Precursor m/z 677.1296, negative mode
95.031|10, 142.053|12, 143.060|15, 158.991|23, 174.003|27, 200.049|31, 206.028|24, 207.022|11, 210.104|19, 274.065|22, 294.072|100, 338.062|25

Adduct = [2M-H]-
Neutral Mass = 339.0689
Formula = C14H14FN3O4S
Precursor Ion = C28H27F2N6O8S2-
Fragments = 294.072 C13H13FN3O2S-; 274.065 C13H12N3O2S-; 174.003 C6H5FNO2S-
Smiles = C1C(n2cccn2)CCN1S(=O)(=O)c1cc(C(=O)O)ccc1F
Name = 4-fluoro-3-{[3-(1H-pyrazol-1-yl)pyrrolidin-1-yl]sulfonyl}benzoic acid
Instrument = Bruker timsTOF Pro 2
Collision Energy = 60 eV
Ccs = 240.7
